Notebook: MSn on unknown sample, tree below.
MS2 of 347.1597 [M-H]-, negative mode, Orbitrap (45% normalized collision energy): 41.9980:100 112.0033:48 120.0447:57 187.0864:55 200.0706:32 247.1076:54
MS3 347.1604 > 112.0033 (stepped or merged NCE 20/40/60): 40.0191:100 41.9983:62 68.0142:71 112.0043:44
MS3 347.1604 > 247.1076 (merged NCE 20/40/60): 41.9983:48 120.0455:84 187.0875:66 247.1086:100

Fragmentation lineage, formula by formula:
C18H23N2O5- -(C14H21NO2)-> C4H2NO3-
C18H23N2O5- -(C5H8O2)-> C13H15N2O3-
{"formula": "C18H24N2O5", "smiles": "COC(=O)C1CC(NC(=O)c2ccccc2)CN1C(=O)OC(C)(C)C"}
